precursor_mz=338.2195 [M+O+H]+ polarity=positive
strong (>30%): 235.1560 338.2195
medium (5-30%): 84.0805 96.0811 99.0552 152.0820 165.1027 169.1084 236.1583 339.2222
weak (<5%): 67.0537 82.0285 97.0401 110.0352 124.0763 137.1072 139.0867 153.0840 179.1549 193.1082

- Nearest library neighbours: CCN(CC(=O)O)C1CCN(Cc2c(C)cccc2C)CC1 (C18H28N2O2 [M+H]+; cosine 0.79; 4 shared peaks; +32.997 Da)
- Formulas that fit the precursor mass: C13H28FN5O3 (-1.0 ppm), C14H32N3O3P (-2.6 ppm), C16H27N5O2 (+2.6 ppm), C21H27N3 (-9.9 ppm); 10 CHNOPSFCl formulas within 10 ppm
- MolecularFormula: C16H27N5O2
- Elemental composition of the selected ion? C16H28N5O3+
- Degree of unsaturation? 6
- Predicted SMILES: Cc1c(C(=O)NC2CCCC2N2CCC(O)C2)nnn1C(C)C
- Instrument: Bruker timsTOF Pro 2
- Which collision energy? 20/40/60 eV combined
- Collision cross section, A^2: 185.3
